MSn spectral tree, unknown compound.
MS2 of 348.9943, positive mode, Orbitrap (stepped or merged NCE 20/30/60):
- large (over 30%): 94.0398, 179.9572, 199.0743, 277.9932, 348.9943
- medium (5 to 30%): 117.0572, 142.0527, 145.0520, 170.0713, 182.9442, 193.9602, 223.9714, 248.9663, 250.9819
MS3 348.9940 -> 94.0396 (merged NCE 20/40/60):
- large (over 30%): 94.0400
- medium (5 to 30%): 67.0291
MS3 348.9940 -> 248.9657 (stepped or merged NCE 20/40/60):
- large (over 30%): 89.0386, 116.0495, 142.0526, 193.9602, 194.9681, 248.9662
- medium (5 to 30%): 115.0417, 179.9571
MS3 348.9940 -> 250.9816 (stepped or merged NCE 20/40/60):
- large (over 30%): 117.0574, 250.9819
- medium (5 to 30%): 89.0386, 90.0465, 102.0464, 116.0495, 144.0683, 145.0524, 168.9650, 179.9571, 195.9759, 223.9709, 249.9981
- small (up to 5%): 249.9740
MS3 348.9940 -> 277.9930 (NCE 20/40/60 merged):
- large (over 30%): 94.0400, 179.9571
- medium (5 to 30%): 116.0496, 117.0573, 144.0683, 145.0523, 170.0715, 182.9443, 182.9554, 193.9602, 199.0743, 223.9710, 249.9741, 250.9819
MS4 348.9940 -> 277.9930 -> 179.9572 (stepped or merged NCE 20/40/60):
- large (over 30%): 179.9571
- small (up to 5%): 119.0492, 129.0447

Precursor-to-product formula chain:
C13H10BrN4O3+ -(C9H6BrNO3)-> C4H4N3+
C13H10BrN4O3+ -(C3H4N2O2)-> C10H6BrN2O+
C13H10BrN4O3+ -(C3H2N2O2)-> C10H8BrN2O+
C13H10BrN4O3+ -(C2HNO2)-> C11H9BrN3O+
Adduct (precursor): [M+H]+. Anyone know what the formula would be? C13H9BrN4O3. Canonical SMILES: O=C1CN(N=Cc2ncc(-c3ccc(Br)cc3)o2)C(=O)N1. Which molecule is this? Azumolene.
